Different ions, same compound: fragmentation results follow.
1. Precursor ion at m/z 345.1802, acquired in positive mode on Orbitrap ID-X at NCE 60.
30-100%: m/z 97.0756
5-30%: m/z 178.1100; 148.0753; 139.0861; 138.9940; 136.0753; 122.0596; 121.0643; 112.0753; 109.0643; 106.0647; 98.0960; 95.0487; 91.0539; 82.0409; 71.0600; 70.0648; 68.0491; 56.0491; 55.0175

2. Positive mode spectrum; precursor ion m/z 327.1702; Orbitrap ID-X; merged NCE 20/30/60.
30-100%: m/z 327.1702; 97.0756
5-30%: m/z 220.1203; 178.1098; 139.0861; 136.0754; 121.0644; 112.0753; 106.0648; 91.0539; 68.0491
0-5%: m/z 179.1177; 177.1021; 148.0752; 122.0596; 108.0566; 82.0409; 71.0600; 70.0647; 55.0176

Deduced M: 344.1729 from 345.1802 as [M+H]+; 344.1735 from 327.1702 as [M+H-H2O]+.
Top-ranked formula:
C19H24N2O4
What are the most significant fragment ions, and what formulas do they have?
from the [M+H-H2O]+ precursor, 220.1203 C12H16N2O2+; 139.0861 C7H11N2O+; 112.0753 C6H10NO+; 97.0756 C5H9N2+; 91.0539 C7H7+
Write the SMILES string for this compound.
Cc1ccccc1OCC(=O)N1CCN(CC(O)c2ccco2)CC1
